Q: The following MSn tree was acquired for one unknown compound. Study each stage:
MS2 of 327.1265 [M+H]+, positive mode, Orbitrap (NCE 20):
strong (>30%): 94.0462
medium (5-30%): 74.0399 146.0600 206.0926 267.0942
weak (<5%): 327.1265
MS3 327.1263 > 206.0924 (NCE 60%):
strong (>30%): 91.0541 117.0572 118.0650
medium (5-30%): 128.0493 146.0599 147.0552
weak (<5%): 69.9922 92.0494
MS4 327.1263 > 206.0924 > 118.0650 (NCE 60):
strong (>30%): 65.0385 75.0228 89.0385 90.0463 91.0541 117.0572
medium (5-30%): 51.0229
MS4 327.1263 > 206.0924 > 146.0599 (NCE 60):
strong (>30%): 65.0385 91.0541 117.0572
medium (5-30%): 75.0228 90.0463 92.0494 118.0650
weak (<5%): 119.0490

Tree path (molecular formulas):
C14H17F2N4O3+ -(C4H5F2NO)-> C10H12N3O2+ -(C2H4N2O2)-> C8H8N+
C14H17F2N4O3+ -(C4H5F2NO)-> C10H12N3O2+ -(CH4N2O)-> C9H8NO+
formula: C14H16F2N4O3
smiles: NC(CC(F)F)C(=O)Nc1ccc(C2CC(=O)NC(=O)N2)cc1
